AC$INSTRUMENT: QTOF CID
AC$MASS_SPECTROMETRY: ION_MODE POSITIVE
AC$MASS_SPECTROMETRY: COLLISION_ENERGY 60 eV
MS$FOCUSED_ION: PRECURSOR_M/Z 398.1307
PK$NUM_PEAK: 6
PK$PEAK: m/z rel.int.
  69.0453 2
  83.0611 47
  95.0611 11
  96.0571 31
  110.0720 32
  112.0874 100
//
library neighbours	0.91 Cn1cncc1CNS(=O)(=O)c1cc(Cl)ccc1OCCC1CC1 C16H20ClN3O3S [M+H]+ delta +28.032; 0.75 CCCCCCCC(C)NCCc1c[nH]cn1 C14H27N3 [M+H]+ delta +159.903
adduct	[M+H]+
neutral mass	397.1227
formula	C18H24ClN3O3S
smiles	C1(COc2ccc(Cl)cc2S(=O)(=O)NCc2cncn2C)CCCCC1
